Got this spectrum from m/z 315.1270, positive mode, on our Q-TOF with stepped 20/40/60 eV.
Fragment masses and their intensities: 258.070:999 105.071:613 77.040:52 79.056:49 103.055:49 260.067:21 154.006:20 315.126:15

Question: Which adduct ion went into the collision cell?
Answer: [M+H]+
Question: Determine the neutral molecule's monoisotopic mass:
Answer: 314.1186
Question: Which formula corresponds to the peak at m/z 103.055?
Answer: C8H7+
Question: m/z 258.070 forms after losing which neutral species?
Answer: C3H7N
Question: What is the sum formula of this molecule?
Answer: C18H19ClN2O
Question: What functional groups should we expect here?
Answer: amide; aniline nitrogen; benzene ring; aryl chloride
Question: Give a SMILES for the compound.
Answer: Cc1ccccc1CNc1ccc(C(=O)NC2CC2)c(Cl)c1
